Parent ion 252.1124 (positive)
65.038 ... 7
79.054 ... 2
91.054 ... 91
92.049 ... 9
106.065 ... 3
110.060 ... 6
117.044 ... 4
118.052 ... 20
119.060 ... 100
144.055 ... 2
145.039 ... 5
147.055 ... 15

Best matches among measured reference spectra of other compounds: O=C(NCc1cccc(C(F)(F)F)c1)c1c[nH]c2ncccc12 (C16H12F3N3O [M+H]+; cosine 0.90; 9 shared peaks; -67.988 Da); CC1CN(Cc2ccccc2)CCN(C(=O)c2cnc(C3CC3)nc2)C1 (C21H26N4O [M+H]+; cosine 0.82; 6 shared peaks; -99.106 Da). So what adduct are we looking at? [M+H]+. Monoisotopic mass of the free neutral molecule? 251.1059. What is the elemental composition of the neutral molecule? C15H13N3O. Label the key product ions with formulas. 119.060 C7H7N2+; 118.052 C7H6N2+; 91.054 C7H7+. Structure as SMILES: O=C(NCc1ccccc1)c1c[nH]c2ncccc12. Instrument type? Orbitrap ID-X. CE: NCE 60.
